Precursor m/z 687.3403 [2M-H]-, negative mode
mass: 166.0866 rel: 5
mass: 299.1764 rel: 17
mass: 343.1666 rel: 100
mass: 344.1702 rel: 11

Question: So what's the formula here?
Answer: C19H24N2O4
Question: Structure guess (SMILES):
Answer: O=C(O)c1cccc2c1CN(C(=O)CN1CCCCCCC1=O)CC2
Question: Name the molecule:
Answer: 2-[2-(2-oxoazocan-1-yl)acetyl]-1,2,3,4-tetrahydroisoquinoline-8-carboxylic acid
Question: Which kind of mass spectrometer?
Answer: Bruker timsTOF Pro 2
Question: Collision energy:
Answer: stepped 20/40/60 eV
Question: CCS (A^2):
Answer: 255.2
